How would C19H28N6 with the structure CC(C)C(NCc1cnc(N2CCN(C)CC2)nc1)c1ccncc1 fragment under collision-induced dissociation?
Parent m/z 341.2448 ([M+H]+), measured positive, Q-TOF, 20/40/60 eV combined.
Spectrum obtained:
s (>30%): m/z 107.0610 [C6H7N2+] 136.0874 [C7H10N3+] 191.1295 [C10H15N4+] 341.2455 [C19H29N6+]
m (5-30%): m/z 80.0501 [C5H6N+] 98.0843 [C5H10N2+] 134.0720 [C7H8N3+] 135.0796 [C7H9N3+] 148.0876 [C8H10N3+] 162.1030 [C9H12N3+] 193.1451 [C10H17N4+]
w (<5%): m/z 254.0951 284.1873 [C16H22N5+] 298.1902 [C16H22N6+]
